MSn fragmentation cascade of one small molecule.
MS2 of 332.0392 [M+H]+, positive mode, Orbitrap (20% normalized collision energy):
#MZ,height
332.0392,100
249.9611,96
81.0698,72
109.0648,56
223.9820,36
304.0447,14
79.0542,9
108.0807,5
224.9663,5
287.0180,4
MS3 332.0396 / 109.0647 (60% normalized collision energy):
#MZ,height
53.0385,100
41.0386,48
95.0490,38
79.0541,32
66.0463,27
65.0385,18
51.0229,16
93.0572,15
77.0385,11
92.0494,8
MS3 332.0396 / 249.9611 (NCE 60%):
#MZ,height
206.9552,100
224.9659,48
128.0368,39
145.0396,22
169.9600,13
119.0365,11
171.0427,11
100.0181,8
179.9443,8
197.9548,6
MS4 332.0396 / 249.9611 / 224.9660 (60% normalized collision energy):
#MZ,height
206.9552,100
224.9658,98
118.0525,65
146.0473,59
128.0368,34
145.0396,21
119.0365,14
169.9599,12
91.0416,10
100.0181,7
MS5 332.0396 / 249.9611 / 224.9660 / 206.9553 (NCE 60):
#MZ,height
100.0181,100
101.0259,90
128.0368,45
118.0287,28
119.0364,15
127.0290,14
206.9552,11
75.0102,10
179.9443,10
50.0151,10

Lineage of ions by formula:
C15H15BrN3O+, minus C8H6BrN3 gives C7H9O+
C15H15BrN3O+, minus C6H10 gives C9H5BrN3O+
Question: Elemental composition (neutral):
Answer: C15H14BrN3O
Question: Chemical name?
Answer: N-(6-bromo-1,8-naphthyridin-2-yl)-1-methyl-3-methylidenecyclobutane-1-carboxamide
Question: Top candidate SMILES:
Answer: C=C1CC(C)(C(=O)Nc2ccc3cc(Br)cnc3n2)C1
